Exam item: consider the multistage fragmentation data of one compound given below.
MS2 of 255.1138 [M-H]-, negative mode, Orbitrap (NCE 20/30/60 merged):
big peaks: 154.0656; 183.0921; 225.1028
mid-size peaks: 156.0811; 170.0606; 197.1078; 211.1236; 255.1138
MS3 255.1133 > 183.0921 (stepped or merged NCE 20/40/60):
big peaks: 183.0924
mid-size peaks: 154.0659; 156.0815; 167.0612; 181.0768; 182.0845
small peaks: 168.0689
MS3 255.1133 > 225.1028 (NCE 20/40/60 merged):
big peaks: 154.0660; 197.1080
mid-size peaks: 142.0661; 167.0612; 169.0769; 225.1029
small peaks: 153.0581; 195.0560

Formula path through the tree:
C15H15N2O2- -(C3H4O2)-> C12H11N2-
C15H15N2O2- -(CH2O)-> C14H13N2O-
Empirical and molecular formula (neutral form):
C15H16N2O2
Structure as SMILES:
CCN1CCc2nc3ccccc3c(C(=O)O)c2C1
